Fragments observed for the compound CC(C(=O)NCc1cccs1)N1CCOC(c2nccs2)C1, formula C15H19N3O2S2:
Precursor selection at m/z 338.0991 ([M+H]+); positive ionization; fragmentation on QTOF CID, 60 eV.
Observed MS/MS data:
86.006	18	C3H4NS+
94.065	38	C6H8N+
97.011	100	C5H5S+
98.060	28	C5H8NO+
112.022	21	C5H6NS+
112.076	84	C6H10NO+
126.038	8	C6H8NS+
197.075	10	C9H13N2OS+
